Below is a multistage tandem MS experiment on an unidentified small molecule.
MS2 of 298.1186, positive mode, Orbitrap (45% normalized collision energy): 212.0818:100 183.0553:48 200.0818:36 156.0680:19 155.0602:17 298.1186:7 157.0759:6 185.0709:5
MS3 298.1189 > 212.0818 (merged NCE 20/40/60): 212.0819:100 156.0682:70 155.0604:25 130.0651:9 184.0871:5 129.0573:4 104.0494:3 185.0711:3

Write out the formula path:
C16H16N3O3+ -(C4H6O2)-> C12H10N3O+
Adduct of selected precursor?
[M+H]+
Which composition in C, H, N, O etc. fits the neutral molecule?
C16H15N3O3
Resolved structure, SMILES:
C(NC(=O)c1ccc(-c2ccccn2)nc1)C1(C(=O)O)CC1
